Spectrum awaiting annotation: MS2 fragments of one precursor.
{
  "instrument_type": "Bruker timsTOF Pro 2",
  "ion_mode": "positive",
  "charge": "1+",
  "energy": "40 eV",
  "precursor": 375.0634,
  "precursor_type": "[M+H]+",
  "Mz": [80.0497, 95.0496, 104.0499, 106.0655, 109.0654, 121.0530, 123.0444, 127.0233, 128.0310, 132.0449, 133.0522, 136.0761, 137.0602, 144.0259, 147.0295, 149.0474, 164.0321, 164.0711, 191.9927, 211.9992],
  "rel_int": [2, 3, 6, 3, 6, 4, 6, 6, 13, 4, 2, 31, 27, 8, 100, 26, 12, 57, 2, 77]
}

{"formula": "C15H13F3N2O4S", "smiles": "COc1ccc2c(c1)N(S(=O)(=O)c1ccc(C(F)(F)F)nc1)CCO2"}
